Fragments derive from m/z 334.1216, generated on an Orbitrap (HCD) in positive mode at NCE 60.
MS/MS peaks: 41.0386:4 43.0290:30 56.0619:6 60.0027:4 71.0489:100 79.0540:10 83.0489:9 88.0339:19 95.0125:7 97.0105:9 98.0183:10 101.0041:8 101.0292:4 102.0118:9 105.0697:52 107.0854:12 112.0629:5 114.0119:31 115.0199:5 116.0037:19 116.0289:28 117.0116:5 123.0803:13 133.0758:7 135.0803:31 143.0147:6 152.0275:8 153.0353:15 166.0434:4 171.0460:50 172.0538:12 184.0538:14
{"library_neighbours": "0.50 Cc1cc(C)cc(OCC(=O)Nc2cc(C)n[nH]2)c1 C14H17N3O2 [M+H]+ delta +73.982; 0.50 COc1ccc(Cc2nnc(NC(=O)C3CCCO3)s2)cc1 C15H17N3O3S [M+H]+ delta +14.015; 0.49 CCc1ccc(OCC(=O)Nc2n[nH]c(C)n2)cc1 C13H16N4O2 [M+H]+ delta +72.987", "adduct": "[M+H]+", "neutral_mass": "333.1147", "candidate_formulas": "C16H19N3O3S (-1.2 ppm), C11H22F2NO6P (-2.9 ppm), C9H22ClFN5O3P (+3.1 ppm); 34 CHNOPSFCl formulas within 5 ppm", "formula": "C16H19N3O3S", "precursor_ion": "C16H20N3O3S+", "groups": "amide, benzene ring", "smiles": "Cc1cccc(C)c1OCC(=O)Nc1nnc(C2CCCO2)s1"}
